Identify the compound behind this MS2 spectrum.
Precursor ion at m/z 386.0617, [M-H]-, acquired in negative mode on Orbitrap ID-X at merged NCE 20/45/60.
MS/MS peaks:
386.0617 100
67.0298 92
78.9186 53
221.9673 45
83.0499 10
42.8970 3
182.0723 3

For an [M-H]- ion, the uncharged species has mass 386.0617 + 1.0073 = 387.0690 Da.
Elemental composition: C17H18BrN5O, -1.3 ppm, RDBE 11.
Identify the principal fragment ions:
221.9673 C8H5BrN3-, loss of C9H12N2O
83.0499 C5H7O-, loss of C12H10BrN5
78.9186 Br-, loss of C17H17N5O; bromide
67.0298 C3H3N2-, loss of C14H14BrN3O
Fragment-to-structure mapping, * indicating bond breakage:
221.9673 *Nc1nccc2c(Br)cncc12
83.0499 *C1CC(*)C(O)C1
67.0298 *n1ccnc1
Best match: OC1CC(Cn2ccnc2)CC1Nc1nccc2c(Br)cncc12 [C17H18BrN5O]
